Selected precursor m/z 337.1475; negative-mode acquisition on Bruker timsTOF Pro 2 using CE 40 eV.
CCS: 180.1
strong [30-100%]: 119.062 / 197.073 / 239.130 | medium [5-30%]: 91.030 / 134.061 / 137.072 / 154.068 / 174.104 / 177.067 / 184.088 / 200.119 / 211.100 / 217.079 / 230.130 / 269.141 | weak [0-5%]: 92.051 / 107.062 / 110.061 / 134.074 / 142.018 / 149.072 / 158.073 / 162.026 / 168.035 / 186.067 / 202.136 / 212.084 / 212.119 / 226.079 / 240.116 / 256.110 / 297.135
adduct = [M-H]-
formula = C16H20F2N4O2
smiles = C1CCN(C(=O)c2ccnc(C3CC3)n2)C(C(=O)NCC(F)F)C1
